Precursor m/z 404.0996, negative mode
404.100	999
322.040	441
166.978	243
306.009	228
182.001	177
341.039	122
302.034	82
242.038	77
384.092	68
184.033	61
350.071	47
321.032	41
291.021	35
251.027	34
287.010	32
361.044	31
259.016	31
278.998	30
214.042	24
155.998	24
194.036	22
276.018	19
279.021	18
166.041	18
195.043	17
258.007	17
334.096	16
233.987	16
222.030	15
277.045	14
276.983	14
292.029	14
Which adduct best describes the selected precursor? [M-H]-. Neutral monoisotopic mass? 405.1067. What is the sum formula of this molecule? C17H19ClF3N3O3. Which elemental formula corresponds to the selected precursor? C17H18ClF3N3O3-. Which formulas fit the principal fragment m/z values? 384.092 C17H17ClF2N3O3-, 350.071 C16H14ClFN3O3-, 341.039 C14H10ClF2N3O3-, 322.040 C14H10ClFN3O3-, 184.033 C7H4F2N3O-, 182.001 C8H5ClNO2-. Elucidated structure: COc1cc(C(=O)NC(c2cnn(C)c2)C(F)(F)F)cc(Cl)c1OC(C)C. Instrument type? Bruker timsTOF Pro 2. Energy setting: stepped 20/40/60 eV. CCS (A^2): 199.6.
